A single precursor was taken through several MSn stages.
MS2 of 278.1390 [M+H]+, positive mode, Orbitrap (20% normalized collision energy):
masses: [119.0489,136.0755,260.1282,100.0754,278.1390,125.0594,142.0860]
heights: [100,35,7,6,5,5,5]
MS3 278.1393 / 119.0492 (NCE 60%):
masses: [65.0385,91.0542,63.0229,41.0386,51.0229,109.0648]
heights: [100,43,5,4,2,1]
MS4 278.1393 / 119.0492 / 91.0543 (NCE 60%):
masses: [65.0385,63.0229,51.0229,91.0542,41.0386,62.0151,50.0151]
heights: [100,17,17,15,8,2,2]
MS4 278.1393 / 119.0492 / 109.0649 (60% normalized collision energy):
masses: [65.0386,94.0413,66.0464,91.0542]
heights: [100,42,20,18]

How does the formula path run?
C15H20NO4+, minus C7H13NO3 gives C8H7O+, minus CO gives C7H7+
{"formula": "C15H19NO4", "smiles": "Cc1ccc(C(=O)NC2(CC(=O)O)CCOCC2)cc1"}
